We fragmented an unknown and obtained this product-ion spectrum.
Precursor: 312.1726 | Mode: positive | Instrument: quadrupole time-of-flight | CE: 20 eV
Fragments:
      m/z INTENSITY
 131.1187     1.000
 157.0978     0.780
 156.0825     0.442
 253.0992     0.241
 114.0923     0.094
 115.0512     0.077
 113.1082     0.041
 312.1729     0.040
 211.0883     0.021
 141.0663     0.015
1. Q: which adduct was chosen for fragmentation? [M+H]+
2. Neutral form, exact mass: 311.1645
3. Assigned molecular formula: C15H22FN3O3
4. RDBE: 6
5. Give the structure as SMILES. CC(C)NC(=O)CCNC(=O)NCCOc1cccc(F)c1
